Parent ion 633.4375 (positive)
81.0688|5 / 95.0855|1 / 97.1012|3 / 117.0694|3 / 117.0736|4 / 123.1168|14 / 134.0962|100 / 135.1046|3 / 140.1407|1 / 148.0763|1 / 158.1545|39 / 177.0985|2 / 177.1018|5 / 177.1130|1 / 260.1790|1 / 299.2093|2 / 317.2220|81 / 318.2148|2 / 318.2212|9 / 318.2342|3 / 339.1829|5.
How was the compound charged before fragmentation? [2M+H]+. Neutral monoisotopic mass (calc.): 316.2151. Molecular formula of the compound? C19H28N2O2. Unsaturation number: 7. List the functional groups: alcohol; urea; benzene ring. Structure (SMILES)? CC(CCO)C1(CNC(=O)NC2Cc3ccccc3C2)CCC1. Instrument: Bruker timsTOF Pro 2. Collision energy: 40 eV. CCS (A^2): 261.5.
